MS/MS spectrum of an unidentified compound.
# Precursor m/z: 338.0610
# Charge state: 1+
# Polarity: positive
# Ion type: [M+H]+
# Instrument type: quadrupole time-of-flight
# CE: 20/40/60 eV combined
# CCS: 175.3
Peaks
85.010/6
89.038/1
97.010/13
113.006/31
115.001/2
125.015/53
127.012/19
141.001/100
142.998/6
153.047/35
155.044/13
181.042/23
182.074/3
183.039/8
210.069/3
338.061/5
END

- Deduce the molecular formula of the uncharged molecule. C16H16ClNO3S
- SMILES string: CC(Cc1ccccc1Cl)C(=O)NCc1ccc(C(=O)O)s1
- Annotated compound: 5-({2-[(2-chlorophenyl)methyl]propanamido}methyl)thiophene-2-carboxylic acid
